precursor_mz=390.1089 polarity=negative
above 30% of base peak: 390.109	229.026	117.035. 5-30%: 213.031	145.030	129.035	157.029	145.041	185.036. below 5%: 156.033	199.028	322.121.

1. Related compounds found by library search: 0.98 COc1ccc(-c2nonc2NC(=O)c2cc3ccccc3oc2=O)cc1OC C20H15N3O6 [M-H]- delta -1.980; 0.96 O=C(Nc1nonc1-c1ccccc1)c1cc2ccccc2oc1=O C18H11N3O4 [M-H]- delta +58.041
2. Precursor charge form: [M-H]-
3. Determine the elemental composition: C21H17N3O5
4. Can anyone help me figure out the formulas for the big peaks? 213.031 C11H5N2O3-; 185.036 C10H5N2O2-; 157.029 C10H5O2-; 145.041 C8H5N2O-; 145.030 C9H5O2-; 129.035 C9H5O-; 117.035 C8H5O-
5. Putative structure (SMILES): c1cccc2cc(C(=O)Nc3nonc3-c3ccc(OC(C)C)cc3)c(=O)oc12
6. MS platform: Bruker timsTOF Pro 2
7. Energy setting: stepped 20/40/60 eV
8. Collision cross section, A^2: 199.6
